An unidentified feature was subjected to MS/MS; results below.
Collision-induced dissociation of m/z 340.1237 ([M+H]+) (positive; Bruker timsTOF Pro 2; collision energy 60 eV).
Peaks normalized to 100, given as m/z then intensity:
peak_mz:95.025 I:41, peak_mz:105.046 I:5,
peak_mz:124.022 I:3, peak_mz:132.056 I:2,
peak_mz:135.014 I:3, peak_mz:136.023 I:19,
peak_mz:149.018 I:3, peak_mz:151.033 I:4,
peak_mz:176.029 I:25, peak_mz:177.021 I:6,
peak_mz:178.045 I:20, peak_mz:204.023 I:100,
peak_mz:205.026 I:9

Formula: C17H17N5OS
Groups: amide; pyridine; pyrazole; thiazole
Name: 1-cyclopentyl-N-[4-(pyridin-3-yl)-1,3-thiazol-2-yl]-1H-pyrazole-3-carboxamide
Smiles: O=C(Nc1nc(-c2cccnc2)cs1)c1ccn(C2CCCC2)n1
